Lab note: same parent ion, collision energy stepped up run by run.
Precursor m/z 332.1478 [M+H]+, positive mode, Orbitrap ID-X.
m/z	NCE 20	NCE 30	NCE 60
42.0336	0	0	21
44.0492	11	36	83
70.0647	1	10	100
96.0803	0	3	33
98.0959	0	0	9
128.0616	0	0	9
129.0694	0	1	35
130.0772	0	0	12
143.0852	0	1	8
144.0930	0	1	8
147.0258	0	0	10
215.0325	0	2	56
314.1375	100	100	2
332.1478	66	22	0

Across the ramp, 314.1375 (C19H21FNS+) is the base peak at the low end and 70.0647 (C4H8N+) at the high end.
Fragments	314.1375 C19H21FNS+, 215.0325 C13H8FS+, 147.0258 C9H7S+, 130.0772 C10H10+, 129.0694 C10H9+, 96.0803 C6H10N+, 70.0647 C4H8N+, 44.0492 C2H6N+
Formula	C19H22FNOS
Smiles	CN1CCC(C(O)c2ccccc2Sc2ccccc2F)CC1
